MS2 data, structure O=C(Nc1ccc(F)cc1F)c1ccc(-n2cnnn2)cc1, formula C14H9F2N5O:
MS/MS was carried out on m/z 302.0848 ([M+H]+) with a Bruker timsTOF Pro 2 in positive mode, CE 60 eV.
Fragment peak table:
{"peaks": [[101.0203, 100], [90.0343, 54], [117.0452, 51], [128.0302, 35], [92.0506, 26], [119.0618, 24], [76.0306, 23], [104.0261, 17], [118.0541, 8], [63.0229, 7], [203.0566, 7], [65.0389, 4], [119.0581, 4], [75.0228, 3], [188.0424, 3], [120.0586, 2]]}
